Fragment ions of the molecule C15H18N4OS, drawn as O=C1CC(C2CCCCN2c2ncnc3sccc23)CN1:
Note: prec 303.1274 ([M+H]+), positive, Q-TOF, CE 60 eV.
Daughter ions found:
5-30%: 178.043 [C8H8N3S+]	176.027 [C8H6N3S+]	137.017 [C6H5N2S+]	124.009
above 30% of base peak: 190.044 [C9H8N3S+]	164.028 [C7H6N3S+]	152.028 [C6H6N3S+]	135.002 [C6H3N2S+]
Ion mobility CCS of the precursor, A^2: 167.4
